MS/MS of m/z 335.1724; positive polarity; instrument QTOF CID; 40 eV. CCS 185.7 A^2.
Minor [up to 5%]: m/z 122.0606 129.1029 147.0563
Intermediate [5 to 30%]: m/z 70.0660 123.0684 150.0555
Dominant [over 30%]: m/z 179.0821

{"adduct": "[M+H]+", "candidate_formulas": "C13H23FN4O5 (-0.4 ppm), C8H24ClFN8O3 (+2.2 ppm), C16H22N4O4 (+3.0 ppm), C14H19FN8O (-4.4 ppm); 34 CHNOPSFCl formulas within 10 ppm", "formula": "C16H22N4O4", "fragments": "179.0821 C9H11N2O2+, 150.0555 C8H8NO2+, 129.1029 C6H13N2O+, 70.0660 C4H8N+", "smiles": "C(NC(=O)c1cc(C)nc(OC)c1)C(=O)N1CCCC1C(=O)NC"}
